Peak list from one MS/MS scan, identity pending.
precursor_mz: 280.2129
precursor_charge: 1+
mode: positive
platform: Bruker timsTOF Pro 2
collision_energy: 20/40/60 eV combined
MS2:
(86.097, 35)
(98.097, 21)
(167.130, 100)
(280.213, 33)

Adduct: [M+H]+
Neutral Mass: 279.2059
Precursor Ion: C14H26N5O+
Fragments: 167.130 C8H15N4+; 98.097 C6H12N+; 86.097 C5H12N+
Formula: C14H25N5O
Rdbe: 5
Groups: amide, primary amine, piperidine
Smiles: CC(C)(C)C(N)C(=O)N1CCCC(Cn2cncn2)C1
Name: (2S)-2-amino-3,3-dimethyl-1-{3-[(1H-1,2,4-triazol-1-yl)methyl]piperidin-1-yl}butan-1-one
